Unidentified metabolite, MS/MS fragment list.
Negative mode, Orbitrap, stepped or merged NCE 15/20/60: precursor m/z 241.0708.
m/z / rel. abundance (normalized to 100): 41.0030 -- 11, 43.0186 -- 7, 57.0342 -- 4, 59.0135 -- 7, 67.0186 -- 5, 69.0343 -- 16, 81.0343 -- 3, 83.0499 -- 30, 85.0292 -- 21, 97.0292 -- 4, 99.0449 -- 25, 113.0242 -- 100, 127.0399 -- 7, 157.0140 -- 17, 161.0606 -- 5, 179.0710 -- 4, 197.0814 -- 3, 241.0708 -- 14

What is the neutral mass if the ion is [M-H]-? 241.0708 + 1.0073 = 242.0781 Da.
There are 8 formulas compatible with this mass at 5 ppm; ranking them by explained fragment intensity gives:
C11H14O6 -4.0 ppm, 100%
C9H16F2O3S -3.1 ppm, 98%
C12H15FO2S +1.6 ppm, 51%
C6H15ClN4O4 -0.4 ppm, 45%
C7H10F4N4O -4.1 ppm, 34%
m/z 161.0606 fits C10H9O2- from C11H14O6 but has no sub-formula in C9H16F2O3S.
C11H14O6 was retained as the molecular formula: -4.0 ppm, RDBE 5, best fragment agreement.
Peak-by-peak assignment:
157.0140 C6H5O5-, loss of C5H8O
113.0242 C5H5O3-, loss of C6H8O3
99.0449 C5H7O2-, loss of C6H6O4
85.0292 C4H5O2-, loss of C7H8O4
83.0499 C5H7O-, loss of C6H6O5
Structural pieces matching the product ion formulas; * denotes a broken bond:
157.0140 *OC1=C(C(*)O)C(=O)OC1(C)O
113.0242 *C1=C(*)C(C)(O)OC1=O
99.0449 *OC(C=CC)C(*)O
83.0499 *C(O)C(*)C=CC
The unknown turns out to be Massarilactone D; its formula is C11H14O6 and its SMILES is CC=CC1OC2=C(C(=O)OC2(C)O)C(O)C1O.
Predicted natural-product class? Polyketides; Cyclic polyketides; Fungal cyclic polyketides (Miscellaneous)
